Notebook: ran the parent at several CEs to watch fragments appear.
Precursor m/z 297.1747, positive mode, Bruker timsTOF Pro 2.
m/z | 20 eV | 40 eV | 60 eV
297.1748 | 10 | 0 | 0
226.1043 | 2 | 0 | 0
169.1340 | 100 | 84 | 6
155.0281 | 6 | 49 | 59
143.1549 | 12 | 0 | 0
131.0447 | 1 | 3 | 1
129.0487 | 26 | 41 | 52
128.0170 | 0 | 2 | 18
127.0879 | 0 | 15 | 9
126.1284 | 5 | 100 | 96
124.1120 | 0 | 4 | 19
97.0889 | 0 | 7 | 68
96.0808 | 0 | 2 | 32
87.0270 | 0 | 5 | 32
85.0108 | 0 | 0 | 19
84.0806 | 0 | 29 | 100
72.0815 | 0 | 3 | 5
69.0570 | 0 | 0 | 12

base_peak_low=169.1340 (C9H17N2O+); base_peak_high=84.0806 (C5H10N+)
Adduct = [M+H]+
Fragments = 169.1340 C9H17N2O+, 155.0281 C6H7N2OS+, 143.1549 C8H19N2+, 129.0487 C5H9N2S+, 127.0879 C6H11N2O+, 126.1284 C8H16N+, 124.1120 C8H14N+, 97.0889 C6H11N+
Formula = C14H24N4OS
Smiles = CCC(CN1CCCC1)NC(=O)Nc1nc(C)c(C)s1
